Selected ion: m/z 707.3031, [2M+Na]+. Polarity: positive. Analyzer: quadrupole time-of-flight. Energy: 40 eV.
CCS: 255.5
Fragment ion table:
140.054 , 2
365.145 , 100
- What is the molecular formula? C17H21F3N2O2
- Predicted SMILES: CC(C)(C(=O)NC1CCCCNC1=O)c1cccc(C(F)(F)F)c1
